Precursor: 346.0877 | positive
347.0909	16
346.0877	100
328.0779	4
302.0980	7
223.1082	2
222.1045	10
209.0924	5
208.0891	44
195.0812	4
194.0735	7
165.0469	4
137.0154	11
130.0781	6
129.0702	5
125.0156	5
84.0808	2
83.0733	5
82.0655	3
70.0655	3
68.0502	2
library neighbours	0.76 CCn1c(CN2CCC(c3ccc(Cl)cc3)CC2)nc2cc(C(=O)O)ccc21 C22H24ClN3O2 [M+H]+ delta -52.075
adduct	[M+H]+
neutral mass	345.0802
formula	C15H20ClNO4S
neutral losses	CO2 (carbon dioxide) to 302.0980
smiles	O=C(O)CS(=O)(=O)CCN1CCC(c2ccc(Cl)cc2)CC1
instrument	Bruker timsTOF Pro 2
collision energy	stepped 20/40/60 eV
ccs	182.9
